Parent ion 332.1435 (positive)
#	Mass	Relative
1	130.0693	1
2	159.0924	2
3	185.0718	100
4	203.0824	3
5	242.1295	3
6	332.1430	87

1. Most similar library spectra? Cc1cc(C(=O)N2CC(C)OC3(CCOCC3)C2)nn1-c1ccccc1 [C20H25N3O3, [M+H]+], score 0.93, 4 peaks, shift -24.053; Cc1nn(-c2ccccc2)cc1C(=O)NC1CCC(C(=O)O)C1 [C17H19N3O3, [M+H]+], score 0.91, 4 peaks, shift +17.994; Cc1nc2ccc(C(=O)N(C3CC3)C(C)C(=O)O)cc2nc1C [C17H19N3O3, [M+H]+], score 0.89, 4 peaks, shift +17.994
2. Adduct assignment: [M+H]+
3. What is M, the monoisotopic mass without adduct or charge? 331.1354
4. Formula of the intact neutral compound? C17H21N3O2S
5. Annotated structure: Cc1nn(-c2ccccc2)cc1C(=O)N1CC(C)S(=O)C(C)C1
6. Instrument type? Bruker timsTOF Pro 2
7. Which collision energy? 20 eV
8. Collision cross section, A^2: 180.5
